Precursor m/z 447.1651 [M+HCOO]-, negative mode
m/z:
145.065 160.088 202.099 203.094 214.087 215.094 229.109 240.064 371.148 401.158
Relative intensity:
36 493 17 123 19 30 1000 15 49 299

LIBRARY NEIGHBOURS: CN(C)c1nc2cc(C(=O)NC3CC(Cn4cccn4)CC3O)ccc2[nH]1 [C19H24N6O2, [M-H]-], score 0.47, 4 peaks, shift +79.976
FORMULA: C21H21F3N4O
FRAGMENTS: 401.158 C21H20F3N4O-; 229.109 C12H13N4O-; 160.088 C9H10N3-
NEUTRAL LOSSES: CH2O2 (formic acid from the adduct) to 401.158
SMILES: Cc1nc2c(cc1C(=O)NC1CC(c3ccc(C(F)(F)F)cc3)C1)c(C)nn2C
INSTRUMENT: Bruker timsTOF Pro 2
COLLISION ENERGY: 40 eV
CCS: 212.3
